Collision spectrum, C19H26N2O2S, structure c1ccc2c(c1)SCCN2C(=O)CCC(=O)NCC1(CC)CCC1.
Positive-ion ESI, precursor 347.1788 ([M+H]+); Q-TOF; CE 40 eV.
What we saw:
**DOMINANT, above 30% of base peak** 100.040 [C4H6NO2+], 234.059 [C12H12NO2S+]
**INTERMEDIATE, 5-30%** 72.045 [C3H6NO+], 97.102 [C7H13+], 152.054 [C8H10NS+], 178.033 [C9H8NOS+], 196.135 [C11H18NO2+], 206.064 [C11H12NOS+]
CCS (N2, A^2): 190.4
